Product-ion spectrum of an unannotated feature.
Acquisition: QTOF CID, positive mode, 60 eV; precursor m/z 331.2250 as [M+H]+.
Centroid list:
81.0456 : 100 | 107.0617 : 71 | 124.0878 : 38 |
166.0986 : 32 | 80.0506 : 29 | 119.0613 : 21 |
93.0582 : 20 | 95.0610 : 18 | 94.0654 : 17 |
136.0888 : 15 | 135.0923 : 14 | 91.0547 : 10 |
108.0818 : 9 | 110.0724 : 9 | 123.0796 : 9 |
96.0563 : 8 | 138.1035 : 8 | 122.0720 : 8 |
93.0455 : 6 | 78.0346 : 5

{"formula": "C17H26N6O", "groups": "tertiary amine, pyrazole", "smiles": "Cc1n[nH]c(C2CCOC2CN(C)Cc2ccnn2CC2CC2)n1"}
